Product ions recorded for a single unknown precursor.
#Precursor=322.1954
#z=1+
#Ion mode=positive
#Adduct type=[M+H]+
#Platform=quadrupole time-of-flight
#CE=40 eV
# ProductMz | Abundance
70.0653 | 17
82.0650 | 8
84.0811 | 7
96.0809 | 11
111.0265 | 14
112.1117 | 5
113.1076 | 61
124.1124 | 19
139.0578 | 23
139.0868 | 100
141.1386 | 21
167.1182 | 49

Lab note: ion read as [M+H]+, so M = 322.1954 - 1.0073 = 321.1881 Da.
Searched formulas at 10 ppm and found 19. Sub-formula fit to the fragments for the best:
C14H28FN3O2S -1.6 ppm, 98%
C17H27N3OS +2.0 ppm, 98%
C14H25F2N3O3 +5.4 ppm, 87%
C14H23N7O2 -10.0 ppm, 87%
Parsimony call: C17H27N3OS (+2.0 ppm, RDBE 6) beats C14H28FN3O2S, which covers the fragments equally but needs more heteroatom kinds.
Assign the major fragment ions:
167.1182 C9H15N2O+, loss of C8H13NS
141.1386 C8H17N2+, loss of C9H11NOS
139.0868 C7H11N2O+, loss of C10H17NS
139.0578 C8H11S+, loss of C9H17N3O
124.1124 C8H14N+, loss of C9H14N2OS
113.1076 C6H13N2+, loss of C11H15NOS
111.0265 C6H7S+, loss of C11H21N3O
96.0809 C6H10N+, loss of C11H18N2OS
70.0653 C4H8N+, loss of C13H20N2OS; pyrrolinium (proline/pyrrolidine immonium)
Structural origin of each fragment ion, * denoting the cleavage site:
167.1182 *C(=O)N1CCC(N2CCCC2)C1
141.1386 *N1CCC(N2CCCC2)C1
139.0868 *C1CCN(C(=O)NC(*)C)C1
139.0578 *C(C)Cc1ccc(C)s1
The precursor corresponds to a C17H27N3OS species with structure Cc1ccc(CC(C)NC(=O)N2CCC(N3CCCC3)C2)s1.
